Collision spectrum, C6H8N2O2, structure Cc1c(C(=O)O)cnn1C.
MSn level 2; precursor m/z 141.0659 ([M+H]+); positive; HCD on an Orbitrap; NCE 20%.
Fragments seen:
56.049   13%
70.065   2%
97.076   66%
123.055   4%
141.065   100%
